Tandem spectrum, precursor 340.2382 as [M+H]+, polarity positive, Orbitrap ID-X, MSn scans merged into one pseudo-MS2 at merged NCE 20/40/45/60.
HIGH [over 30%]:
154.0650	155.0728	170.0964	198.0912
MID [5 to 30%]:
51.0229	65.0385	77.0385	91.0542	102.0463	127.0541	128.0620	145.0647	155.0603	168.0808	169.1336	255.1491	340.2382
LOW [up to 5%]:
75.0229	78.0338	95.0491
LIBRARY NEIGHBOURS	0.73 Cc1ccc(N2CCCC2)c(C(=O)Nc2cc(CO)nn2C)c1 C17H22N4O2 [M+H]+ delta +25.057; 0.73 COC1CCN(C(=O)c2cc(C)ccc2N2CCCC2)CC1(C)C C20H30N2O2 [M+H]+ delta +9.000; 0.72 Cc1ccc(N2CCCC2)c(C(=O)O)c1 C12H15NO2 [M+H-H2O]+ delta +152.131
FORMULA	C21H29N3O
PRECURSOR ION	C21H30N3O+
FRAGMENTS	255.1491 C16H19N2O+, 198.0912 C13H12NO+, 170.0964 C12H12N+, 155.0728 C11H9N+, 154.0650 C11H8N+
DIAGNOSTIC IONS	77.0385 = phenyl
RDBE	9
SMILES	Cc1ccc(-n2cccc2CC(=O)NCCCN2CCCCC2)cc1
NAME	2-[1-(4-METHYLPHENYL)-1H-PYRROL-2-YL]-N-[3-(PIPERIDIN-1-YL)PROPYL]ACETAMIDE
